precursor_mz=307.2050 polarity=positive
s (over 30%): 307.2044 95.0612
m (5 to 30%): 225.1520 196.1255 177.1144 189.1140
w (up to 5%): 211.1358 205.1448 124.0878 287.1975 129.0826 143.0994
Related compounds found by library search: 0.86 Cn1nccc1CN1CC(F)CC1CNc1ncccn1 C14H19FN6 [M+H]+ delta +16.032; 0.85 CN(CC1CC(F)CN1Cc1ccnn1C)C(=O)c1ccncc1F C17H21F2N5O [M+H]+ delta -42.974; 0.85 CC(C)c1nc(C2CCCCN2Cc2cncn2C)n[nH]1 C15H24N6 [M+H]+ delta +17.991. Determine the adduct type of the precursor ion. [M+H]+. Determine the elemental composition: C15H23FN6. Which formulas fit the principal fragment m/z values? 225.1520 C11H18FN4+, 196.1255 C10H15FN3+, 95.0612 C5H7N2+. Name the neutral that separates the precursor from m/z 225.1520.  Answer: C4H6N2. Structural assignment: Cn1cncc1CNCC1CC(F)CN1Cc1nccn1C. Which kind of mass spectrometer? Bruker timsTOF Pro 2. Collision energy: 20 eV. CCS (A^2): 169.2.
